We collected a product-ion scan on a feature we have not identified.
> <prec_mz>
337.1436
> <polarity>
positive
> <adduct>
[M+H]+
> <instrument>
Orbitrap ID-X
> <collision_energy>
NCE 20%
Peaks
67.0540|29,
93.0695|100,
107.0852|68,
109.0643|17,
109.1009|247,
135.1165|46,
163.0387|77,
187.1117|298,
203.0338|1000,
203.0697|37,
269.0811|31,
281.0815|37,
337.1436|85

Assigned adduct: [M+H]+. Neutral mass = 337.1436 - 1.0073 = 336.1363 Da.
Formula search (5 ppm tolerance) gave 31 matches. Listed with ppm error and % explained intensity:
C21H20O4 +0.5 ppm, 100%
C19H22F2OS +1.1 ppm, 100%
C18H21FO5 -2.9 ppm, 98%
C16H21ClN4O2 +3.0 ppm, 98%
Equal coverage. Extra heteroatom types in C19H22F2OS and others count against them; C21H20O4 stands (+0.5 ppm, RDBE 12).
What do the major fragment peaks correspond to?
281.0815 C17H13O4+, loss of C4H8
269.0811 C16H13O4+, loss of isoprene (C5H8)
203.0338 C11H7O4+, loss of C10H14
135.1165 C10H15+, loss of C11H6O4
109.1009 C8H13+, loss of C13H8O4
107.0852 C8H11+, loss of C13H10O4
93.0695 C7H9+, loss of C14H12O4
Give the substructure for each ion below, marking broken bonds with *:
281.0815 *C=CCC(*)=CCOc1c2ccoc2cc2oc(=O)ccc12
269.0811 *CC(C)=CCOc1c2ccoc2cc2oc(=O)ccc12
203.0338 *Oc1c2ccoc2cc2oc(=O)ccc12
135.1165 *CC=C(C)CC=CC(=C)C
Based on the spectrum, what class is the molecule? Phenylpropanoids and polyketides / Coumarins and derivatives
Q: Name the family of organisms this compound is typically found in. Apiaceae
The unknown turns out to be Anhydronotoptol; its formula is C21H20O4 and its SMILES is C=C(C)C=CCC(C)=CCOc1c2ccoc2cc2oc(=O)ccc12.
